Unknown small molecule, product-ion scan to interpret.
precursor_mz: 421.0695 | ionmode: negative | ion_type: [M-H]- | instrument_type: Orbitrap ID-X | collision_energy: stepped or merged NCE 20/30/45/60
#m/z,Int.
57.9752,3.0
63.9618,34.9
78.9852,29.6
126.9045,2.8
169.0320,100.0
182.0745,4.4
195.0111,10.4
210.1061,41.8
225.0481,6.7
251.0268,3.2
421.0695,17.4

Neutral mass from [M-H]-: 421.0695 + 1.0073 = 422.0768 Da.
Allowing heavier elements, C18H23BrN4OS fits at -1.9 ppm (RDBE 9).
Major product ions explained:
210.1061 C10H16N3S-, loss of C8H6BrNO
169.0320 C6H7N3OS-, loss of C12H15BrN
Which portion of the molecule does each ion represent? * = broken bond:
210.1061 *Sc1nnc(C2CCCCC2)n1CC
169.0320 *C(=O)CSc1nnc(*)n1CC
Correct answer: CCn1c(SCC(=O)Nc2ccc(Br)cc2)nnc1C1CCCCC1 with formula C18H23BrN4OS
